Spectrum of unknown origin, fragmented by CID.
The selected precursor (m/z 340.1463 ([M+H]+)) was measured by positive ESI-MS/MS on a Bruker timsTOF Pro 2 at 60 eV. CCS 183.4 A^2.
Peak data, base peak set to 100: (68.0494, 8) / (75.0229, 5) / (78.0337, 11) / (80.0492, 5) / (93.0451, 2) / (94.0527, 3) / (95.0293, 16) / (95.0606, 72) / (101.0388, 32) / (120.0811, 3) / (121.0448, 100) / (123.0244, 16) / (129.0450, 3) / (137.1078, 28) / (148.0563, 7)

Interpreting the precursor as [M+H]+ gives M = 340.1463 - 1.0073, i.e. 339.1390 Da.
52 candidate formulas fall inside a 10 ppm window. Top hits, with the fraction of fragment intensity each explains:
C12H18FN9S +0.1 ppm, 100%
C16H19F2N3O3 -1.3 ppm, 100%
C19H18FN3O2 +2.1 ppm, 100%
C14H19ClFN7 +4.6 ppm, 100%
Candidates C19H18FN3O2 and C12H18FN9S explain the spectrum equally; C19H18FN3O2 is correct (+2.1 ppm, RDBE 12).
Which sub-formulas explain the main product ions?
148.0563 C9H7FN+, loss of C10H12N2O2
137.1078 C8H13N2+, loss of C11H6FNO2
120.0811 C8H10N+, loss of C11H9FN2O2
95.0606 C5H7N2+, loss of C14H12FNO2
95.0293 C6H4F+, loss of C13H15N3O2
80.0492 C5H6N+, loss of C14H13FN2O2
78.0337 C5H4N+, loss of C14H15FN2O2
75.0229 C6H3+, loss of C13H16FN3O2
68.0494 C4H6N+, loss of C15H13FN2O2
Annotated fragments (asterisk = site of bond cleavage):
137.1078 *N(c1cccnc1)C(C)C
95.0606 *N(*)c1cccnc1
95.0293 *c1ccc(F)cc1
80.0492 *c1cccnc1
Output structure CC(C)N(C(=O)Cc1coc(-c2ccc(F)cc2)n1)c1cccnc1, formula C19H18FN3O2.
